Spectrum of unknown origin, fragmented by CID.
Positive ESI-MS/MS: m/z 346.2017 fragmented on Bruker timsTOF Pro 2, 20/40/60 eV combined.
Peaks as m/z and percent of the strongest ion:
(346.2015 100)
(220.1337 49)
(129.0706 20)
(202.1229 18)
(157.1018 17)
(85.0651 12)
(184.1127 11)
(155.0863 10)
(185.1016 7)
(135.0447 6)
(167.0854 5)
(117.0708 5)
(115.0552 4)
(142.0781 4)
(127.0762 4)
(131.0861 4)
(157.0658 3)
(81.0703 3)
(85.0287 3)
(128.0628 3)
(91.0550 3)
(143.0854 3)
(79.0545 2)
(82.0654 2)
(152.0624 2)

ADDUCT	[M+H]+
FORMULA	C20H27NO4
SMILES	O=C(O)c1ccccc1CC1CCN(C(=O)CC2CCCCO2)CC1
NAME	2-({1-[2-(oxan-2-yl)acetyl]piperidin-4-yl}methyl)benzoic acid
